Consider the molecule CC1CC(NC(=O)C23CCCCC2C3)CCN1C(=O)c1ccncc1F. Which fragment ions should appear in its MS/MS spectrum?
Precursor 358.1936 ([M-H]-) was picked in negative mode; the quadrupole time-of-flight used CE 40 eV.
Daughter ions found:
(358.197,5)[C20H25FN3O2-] (233.167,4) (164.107,20)[C10H14NO-] (138.092,51)[C8H12NO-] (96.026,100)[C5H3FN-]
(76.019,4)[C5H2N-]
